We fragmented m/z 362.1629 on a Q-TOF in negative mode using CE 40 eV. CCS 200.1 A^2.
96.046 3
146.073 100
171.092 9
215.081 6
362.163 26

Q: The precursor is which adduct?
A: [M-H]-
Q: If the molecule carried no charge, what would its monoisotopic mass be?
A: 363.1695
Q: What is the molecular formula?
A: C20H21N5O2
Q: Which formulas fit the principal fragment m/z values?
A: 215.081 C12H11N2O2-; 171.092 C11H11N2-; 146.073 C8H8N3-
Q: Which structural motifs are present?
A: amide, lactam, benzene ring, pyridine, pyrazole
Q: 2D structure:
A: Cc1nn(C)c2ncc(C(=O)Nc3cccc(CN4CCCC4=O)c3)cc12
Q: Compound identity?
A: 1,3-dimethyl-N-{3-[(2-oxopyrrolidin-1-yl)methyl]phenyl}-1H-pyrazolo[3,4-b]pyridine-5-carboxamide
